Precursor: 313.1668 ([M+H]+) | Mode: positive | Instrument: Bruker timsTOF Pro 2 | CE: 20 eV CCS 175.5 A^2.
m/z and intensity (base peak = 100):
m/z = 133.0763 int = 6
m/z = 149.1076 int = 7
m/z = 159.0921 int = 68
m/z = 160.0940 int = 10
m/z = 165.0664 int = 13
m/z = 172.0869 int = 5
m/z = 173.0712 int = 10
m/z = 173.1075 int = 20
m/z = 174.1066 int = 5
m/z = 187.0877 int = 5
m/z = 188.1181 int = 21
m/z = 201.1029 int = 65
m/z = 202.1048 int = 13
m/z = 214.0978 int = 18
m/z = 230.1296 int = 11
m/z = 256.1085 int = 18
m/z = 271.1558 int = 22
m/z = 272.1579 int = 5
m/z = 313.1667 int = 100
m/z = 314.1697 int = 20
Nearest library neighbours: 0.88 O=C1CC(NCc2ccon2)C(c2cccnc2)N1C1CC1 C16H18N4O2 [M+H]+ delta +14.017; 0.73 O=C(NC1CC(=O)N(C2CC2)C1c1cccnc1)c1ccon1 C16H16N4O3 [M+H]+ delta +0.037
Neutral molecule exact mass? 312.1586
Formula: C17H20N4O2
Give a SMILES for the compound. C1CC1N1C(=O)CC(NCc2cc(C)on2)C1c1cccnc1
